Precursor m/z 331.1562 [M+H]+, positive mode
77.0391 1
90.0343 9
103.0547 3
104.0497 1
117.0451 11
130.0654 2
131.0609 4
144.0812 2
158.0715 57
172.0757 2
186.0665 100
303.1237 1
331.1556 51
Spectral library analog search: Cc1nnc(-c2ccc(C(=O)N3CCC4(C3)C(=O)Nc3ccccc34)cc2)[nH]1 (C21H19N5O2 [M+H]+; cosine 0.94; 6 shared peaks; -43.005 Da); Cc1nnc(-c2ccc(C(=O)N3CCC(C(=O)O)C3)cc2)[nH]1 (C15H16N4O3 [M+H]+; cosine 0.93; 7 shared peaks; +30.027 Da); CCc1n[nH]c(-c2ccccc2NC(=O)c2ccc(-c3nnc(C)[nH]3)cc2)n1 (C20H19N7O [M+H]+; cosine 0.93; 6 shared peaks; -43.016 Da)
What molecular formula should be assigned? C20H18N4O
Structure, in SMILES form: Cc1nnc(-c2ccc(C(=O)N3CC4(CC4)c4ccccc43)cc2)[nH]1
Instrument: Bruker timsTOF Pro 2
Energy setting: stepped 20/40/60 eV
CCS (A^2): 185.1
